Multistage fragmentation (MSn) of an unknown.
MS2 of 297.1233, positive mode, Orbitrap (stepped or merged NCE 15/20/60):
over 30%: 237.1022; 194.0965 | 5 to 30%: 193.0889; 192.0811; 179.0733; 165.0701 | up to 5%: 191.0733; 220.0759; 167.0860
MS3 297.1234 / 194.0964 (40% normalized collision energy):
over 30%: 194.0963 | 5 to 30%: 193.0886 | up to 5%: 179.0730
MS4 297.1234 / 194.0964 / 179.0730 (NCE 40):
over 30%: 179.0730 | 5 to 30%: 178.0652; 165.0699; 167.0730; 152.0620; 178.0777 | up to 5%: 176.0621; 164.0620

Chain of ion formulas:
C17H17N2O3+, minus C3H5NO3 gives C14H12N+, minus CH3 gives C13H9N+
1. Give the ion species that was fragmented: [M+H]+
2. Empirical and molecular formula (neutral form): C17H16N2O3
3. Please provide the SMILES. c1cccc2c1N(C(N)=O)c1ccccc1CC2OC(C)=O
4. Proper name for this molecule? Eslicarbazepine acetate
